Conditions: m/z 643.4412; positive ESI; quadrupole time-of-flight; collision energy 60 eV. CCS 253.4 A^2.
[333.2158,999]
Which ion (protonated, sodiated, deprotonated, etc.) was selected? [2M+Na]+
Calculate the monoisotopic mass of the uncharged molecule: 310.2256
Top-ranked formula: C17H30N2O3
Anyone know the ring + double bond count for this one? 4
